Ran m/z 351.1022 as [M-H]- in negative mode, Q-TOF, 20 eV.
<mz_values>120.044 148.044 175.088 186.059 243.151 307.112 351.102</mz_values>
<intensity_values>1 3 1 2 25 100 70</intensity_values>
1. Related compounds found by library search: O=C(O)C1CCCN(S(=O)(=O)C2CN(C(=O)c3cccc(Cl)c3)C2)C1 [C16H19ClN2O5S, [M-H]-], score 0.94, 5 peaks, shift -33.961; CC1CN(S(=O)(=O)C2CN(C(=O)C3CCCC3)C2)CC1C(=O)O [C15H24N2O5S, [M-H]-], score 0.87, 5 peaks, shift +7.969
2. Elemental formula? C16H20N2O5S
3. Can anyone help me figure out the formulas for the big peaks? 307.112 C15H19N2O3S-
4. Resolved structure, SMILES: O=C(O)C1CCCN(S(=O)(=O)C2CN(C(=O)c3ccccc3)C2)C1
